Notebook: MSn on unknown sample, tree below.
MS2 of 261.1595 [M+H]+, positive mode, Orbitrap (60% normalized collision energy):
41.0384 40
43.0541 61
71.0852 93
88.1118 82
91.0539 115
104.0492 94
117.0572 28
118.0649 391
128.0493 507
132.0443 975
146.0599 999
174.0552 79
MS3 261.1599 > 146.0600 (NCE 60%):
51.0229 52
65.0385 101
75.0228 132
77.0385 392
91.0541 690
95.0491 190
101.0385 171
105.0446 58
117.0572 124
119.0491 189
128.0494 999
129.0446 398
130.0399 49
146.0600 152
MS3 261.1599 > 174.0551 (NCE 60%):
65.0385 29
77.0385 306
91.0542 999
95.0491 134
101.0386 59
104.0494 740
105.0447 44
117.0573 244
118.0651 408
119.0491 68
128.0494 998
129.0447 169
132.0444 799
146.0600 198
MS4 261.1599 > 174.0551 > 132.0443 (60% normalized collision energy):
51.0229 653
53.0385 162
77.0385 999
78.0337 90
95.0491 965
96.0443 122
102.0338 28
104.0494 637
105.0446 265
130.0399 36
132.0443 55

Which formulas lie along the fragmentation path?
C15H21N2O2+ -(C6H13NO)-> C9H8NO+
C15H21N2O2+ -(C5H13N)-> C10H8NO2+ -(C2H2O)-> C8H6NO+
Formula: C15H20N2O2
Class: Indolyl carboxylic acids and derivatives
Smiles: CC(C)CCNC(C(=O)O)c1c[nH]c2ccccc12
